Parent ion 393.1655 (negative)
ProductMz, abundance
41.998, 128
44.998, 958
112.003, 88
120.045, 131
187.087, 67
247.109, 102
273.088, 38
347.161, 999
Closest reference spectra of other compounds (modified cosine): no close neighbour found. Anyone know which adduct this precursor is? [M+HCOO]-. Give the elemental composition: C18H24N2O5. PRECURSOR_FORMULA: C19H25N2O7-. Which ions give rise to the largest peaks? 247.109 C13H15N2O3-; 120.045 C7H6NO-; 112.003 C4H2NO3-; 44.998 CHO2-; 41.998 CNO-. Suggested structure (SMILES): COC(=O)C1CC(NC(=O)c2ccccc2)CN1C(=O)OC(C)(C)C. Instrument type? Orbitrap ID-X, MSn scans merged into one pseudo-MS2. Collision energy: NCE 15/20/40/60 merged.
